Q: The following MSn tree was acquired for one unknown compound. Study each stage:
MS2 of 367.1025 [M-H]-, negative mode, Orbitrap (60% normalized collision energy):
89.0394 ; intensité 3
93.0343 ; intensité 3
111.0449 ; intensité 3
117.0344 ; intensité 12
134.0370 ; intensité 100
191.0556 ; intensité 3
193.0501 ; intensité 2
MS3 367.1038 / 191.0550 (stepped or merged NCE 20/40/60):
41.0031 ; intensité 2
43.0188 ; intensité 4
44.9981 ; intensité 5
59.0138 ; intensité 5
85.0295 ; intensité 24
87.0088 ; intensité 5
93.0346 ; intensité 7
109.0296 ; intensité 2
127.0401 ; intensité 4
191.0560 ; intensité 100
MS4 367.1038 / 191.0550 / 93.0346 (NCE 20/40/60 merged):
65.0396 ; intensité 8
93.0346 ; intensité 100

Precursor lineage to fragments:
C17H19O9-, minus C10H8O3 gives C7H11O6-, minus CH6O5 gives C6H5O-
Question: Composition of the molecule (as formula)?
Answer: C17H20O9
Question: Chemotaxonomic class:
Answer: Alcohols and polyols
Question: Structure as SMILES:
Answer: COc1cc(C=CC(=O)OC2CC(O)(C(=O)O)CC(O)C2O)ccc1O
Question: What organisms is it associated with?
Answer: Coffea canephora, Artemisia annua, Prunus cerasus, Prunus avium and others
